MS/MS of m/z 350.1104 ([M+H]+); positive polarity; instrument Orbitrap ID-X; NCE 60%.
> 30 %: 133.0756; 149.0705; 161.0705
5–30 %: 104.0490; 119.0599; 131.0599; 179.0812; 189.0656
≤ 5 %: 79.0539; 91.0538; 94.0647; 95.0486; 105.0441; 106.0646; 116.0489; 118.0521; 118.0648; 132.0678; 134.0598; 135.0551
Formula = C17H14F3N3O2
Fragments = 161.0705 C9H9N2O+, 149.0705 C8H9N2O+, 133.0756 C8H9N2+
Groups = amide; nitrile; benzene ring; pyridine; trifluoromethyl
Smiles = Cc1cc(C)n(CC(=O)Nc2ccccc2C(F)(F)F)c(=O)c1C#N
